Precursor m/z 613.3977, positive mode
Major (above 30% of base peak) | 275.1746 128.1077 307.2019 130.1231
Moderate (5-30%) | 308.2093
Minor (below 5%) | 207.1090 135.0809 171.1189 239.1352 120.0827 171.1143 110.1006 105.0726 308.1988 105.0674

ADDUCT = [2M+H]+
NEUTRAL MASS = 306.1943
FORMULA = C17H26N2O3
FRAGMENTS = 307.2019 C17H27N2O3+; 275.1746 C16H23N2O2+; 128.1077 C7H14NO+
SMILES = CCC1(C)CN(C(=O)NCc2cccc(COC)c2)CCO1
INSTRUMENT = Bruker timsTOF Pro 2
COLLISION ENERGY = 40 eV
CCS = 244.1
